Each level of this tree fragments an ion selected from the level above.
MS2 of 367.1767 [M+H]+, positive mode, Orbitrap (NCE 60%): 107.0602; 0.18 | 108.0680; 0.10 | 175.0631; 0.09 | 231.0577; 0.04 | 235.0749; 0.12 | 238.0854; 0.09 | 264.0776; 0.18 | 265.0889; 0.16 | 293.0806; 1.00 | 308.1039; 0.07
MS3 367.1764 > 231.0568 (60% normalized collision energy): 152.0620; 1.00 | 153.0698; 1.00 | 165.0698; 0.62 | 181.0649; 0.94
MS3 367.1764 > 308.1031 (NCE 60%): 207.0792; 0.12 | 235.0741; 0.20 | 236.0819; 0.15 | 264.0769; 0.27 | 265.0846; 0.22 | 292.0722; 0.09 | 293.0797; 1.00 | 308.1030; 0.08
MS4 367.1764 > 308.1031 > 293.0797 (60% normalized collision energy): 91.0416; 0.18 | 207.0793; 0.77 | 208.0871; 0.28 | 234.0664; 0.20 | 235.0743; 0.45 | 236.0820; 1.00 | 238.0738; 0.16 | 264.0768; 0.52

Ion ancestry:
C20H23N4O3+ -(C5H16N2O2)-> C15H7N2O+
C20H23N4O3+ -(C3H9N)-> C17H14N3O3+ -(CH3)-> C16H11N3O3+
formula	C20H22N4O3
class	Organoheterocyclic compounds > Diazanaphthalenes > Benzodiazines
smiles	CCCNC(=O)N1N=C(c2ccc(N)cc2)c2cc3c(cc2C1C)OCO3
